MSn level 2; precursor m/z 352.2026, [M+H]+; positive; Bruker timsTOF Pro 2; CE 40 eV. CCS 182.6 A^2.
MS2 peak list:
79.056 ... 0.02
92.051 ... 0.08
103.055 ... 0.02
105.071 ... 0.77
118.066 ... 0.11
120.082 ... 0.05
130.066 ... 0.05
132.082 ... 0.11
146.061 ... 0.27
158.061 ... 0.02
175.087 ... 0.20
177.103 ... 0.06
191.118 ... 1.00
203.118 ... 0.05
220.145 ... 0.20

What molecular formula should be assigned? C21H25N3O2. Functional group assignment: amide; lactam; benzene ring; pyridine. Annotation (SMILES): CCN1C(=O)CC(CNC(=O)Cc2ccccc2C)C1c1cccnc1.
